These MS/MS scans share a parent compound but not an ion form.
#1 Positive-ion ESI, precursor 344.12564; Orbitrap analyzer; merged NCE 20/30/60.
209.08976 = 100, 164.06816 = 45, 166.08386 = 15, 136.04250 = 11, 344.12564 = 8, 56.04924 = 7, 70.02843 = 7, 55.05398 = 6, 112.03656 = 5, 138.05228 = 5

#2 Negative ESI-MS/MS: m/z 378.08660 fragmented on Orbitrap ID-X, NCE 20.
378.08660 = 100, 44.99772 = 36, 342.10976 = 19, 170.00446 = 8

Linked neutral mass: 343.1184 from 344.12564 as [M+H]+; 343.1172 from 378.08660 as [M+Cl]-
What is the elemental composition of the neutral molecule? C12H20F3N3O3S. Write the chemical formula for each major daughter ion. from the [M+H]+ precursor, 209.08976 C8H12F3N2O+; 166.08386 C7H11F3N+; 164.06816 C7H9F3N+; 136.04250 C4H10NO2S+; 56.04924 C3H6N+. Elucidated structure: O=C(NCC1CCN(CC(F)(F)F)C1)N1CCS(=O)(=O)CC1.
